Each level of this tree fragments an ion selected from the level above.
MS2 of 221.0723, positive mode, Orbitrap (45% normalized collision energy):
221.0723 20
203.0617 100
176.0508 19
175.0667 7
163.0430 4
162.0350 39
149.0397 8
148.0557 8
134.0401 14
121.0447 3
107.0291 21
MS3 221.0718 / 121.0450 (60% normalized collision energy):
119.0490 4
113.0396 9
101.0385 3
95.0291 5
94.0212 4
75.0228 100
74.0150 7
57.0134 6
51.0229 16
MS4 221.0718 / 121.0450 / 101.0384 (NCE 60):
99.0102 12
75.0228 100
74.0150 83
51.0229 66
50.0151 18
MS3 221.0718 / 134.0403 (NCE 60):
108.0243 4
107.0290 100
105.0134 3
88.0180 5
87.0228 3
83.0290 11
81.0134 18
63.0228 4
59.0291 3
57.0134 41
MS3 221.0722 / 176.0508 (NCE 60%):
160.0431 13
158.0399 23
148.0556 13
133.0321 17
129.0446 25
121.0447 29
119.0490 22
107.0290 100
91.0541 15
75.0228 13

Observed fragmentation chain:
C11H10FN2O2+, minus CH3NO gives C10H7FNO+
ADDUCT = [M+H]+
FORMULA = C11H9FN2O2
SMILES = Cn1cncc1-c1cc(F)ccc1C(=O)O
